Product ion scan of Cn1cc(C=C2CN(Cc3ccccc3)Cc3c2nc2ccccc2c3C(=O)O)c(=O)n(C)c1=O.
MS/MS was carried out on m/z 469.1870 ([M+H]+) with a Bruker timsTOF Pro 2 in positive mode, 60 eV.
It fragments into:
strong: 91.0544. medium: 96.0445	153.0672	181.0766	192.0778	204.0806	220.0754	225.0664	232.0764	237.0675	261.1007	262.0849	263.0802	275.1054	320.1028	321.1094.
CCS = 214.7
